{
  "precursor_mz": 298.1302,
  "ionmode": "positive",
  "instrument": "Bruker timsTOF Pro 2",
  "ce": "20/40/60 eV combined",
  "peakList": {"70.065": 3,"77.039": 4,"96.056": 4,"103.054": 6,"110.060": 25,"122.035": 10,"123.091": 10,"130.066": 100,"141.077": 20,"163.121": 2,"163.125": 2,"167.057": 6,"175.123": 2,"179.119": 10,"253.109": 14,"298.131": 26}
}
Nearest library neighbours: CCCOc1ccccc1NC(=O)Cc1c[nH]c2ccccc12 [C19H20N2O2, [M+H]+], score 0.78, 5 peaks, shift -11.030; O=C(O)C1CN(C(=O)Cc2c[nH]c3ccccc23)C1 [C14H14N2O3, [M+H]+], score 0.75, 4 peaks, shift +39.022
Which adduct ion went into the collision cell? [M+H]+
Formula: C15H15N5O2
Key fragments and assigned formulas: 253.109 C14H13N4O+; 167.057 C6H7N4O2+; 141.077 C5H9N4O+; 130.066 C9H8N+; 122.035 C5H4N3O+
Do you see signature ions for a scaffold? 130.066 = indolylmethyl (quinolinium); 77.039 = phenyl
Elucidated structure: NC(=O)Cn1cc(NC(=O)Cc2c[nH]c3ccccc23)cn1
